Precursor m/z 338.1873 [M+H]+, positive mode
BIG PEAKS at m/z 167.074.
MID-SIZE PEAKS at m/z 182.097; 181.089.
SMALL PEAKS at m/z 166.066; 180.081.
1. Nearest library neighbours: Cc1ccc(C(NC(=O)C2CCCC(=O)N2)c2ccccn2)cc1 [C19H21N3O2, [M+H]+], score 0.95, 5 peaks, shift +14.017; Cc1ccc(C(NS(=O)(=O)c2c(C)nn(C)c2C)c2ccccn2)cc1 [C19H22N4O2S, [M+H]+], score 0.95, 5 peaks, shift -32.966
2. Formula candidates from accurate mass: C13H23N9S (+0.9 ppm), C10H24FN9OS (-2.5 ppm), C20H23N3O2 (+3.0 ppm), C15H21F2N7 (-7.8 ppm); 29 CHNOPSFCl formulas within 10 ppm
3. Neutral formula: C20H23N3O2
4. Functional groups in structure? amide, benzene ring, pyridine
5. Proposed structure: CC(=O)N1CC(C(=O)N(C)C(c2ccc(C)cc2)c2ccccn2)C1
6. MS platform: Bruker timsTOF Pro 2
7. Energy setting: 60 eV
8. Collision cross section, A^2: 178.5
